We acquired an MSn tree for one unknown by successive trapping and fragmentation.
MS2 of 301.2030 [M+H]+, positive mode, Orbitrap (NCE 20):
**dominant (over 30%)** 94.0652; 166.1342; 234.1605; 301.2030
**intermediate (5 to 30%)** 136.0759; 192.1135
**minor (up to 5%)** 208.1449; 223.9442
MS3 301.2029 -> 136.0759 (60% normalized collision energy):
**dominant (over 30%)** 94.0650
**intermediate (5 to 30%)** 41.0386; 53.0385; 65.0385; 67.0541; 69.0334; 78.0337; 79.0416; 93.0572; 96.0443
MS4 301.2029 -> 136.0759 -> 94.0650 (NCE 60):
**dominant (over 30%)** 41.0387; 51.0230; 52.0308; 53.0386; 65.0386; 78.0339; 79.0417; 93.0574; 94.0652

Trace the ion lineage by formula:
C17H25N4O+ -(C9H15N3)-> C8H10NO+ -(C2H2O)-> C6H8N+
- Formula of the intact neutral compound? C17H24N4O
- Which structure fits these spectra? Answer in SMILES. CC(CC(=O)N1CCC(c2ccnn2C)CC1)n1cccc1
